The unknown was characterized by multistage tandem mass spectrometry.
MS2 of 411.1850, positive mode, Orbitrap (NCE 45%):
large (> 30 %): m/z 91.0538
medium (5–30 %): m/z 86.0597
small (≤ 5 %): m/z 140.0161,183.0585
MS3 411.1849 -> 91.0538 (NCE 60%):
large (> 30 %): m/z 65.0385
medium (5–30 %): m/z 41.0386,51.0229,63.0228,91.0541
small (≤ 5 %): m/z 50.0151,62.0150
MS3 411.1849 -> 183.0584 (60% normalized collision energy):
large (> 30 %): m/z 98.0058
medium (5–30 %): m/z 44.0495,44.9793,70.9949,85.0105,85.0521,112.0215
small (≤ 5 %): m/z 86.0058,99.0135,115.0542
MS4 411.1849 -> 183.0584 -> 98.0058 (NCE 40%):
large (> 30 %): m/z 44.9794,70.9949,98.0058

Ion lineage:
C22H27N4O2S+ -(C15H20N4O2S)-> C7H7+
C22H27N4O2S+ -(C14H16N2O)-> C8H11N2OS+ -(C4H7NO)-> C4H4NS+
Precursor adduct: [M+H]+. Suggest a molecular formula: C22H26N4O2S. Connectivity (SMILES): Cc1nn(Cc2ccccc2)c(C)c1C1COCCN1C(=O)CCc1cncs1.
